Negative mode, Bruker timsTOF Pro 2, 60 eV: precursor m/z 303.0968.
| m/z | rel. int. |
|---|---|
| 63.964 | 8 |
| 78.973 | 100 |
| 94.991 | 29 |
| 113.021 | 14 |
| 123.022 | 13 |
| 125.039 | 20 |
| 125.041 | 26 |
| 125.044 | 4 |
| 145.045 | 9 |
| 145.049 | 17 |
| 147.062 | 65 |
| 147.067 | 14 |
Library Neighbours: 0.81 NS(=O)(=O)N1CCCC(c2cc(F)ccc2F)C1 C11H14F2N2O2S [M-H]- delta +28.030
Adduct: [M-H]-
Neutral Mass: 304.1057
Formula: C13H18F2N2O2S
Precursor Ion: C13H17F2N2O2S-
Smiles: CCNS(=O)(=O)N1CCCC(c2cc(F)ccc2F)C1
